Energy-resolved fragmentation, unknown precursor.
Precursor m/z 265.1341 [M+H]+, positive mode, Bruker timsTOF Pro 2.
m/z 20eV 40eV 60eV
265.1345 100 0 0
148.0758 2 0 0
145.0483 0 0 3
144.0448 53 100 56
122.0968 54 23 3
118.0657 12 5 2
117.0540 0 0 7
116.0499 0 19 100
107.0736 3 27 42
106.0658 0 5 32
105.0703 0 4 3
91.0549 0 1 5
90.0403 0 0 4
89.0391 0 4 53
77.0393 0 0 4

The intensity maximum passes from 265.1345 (C17H17N2O+) at low energy to 116.0499 (C8H6N+) at high energy.
{"fragments": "144.0448 C9H6NO+, 122.0968 C8H12N+, 118.0657 C8H8N+, 116.0499 C8H6N+, 107.0736 C7H9N+, 106.0658 C7H8N+, 89.0391 C7H5+", "formula": "C17H16N2O", "name": "N-(2,6-dimethylphenyl)-1H-indole-3-carboxamide", "smiles": "Cc1cccc(C)c1NC(=O)c1c[nH]c2ccccc12"}
